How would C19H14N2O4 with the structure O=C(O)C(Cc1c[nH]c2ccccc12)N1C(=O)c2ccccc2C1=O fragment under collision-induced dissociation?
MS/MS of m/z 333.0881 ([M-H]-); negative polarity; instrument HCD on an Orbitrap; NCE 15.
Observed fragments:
116.0503 : 3% C8H6N-
159.0325 : 29% C9H5NO2-
160.0403 : 100% C9H6NO2-
333.0883 : 11% C19H13N2O4-
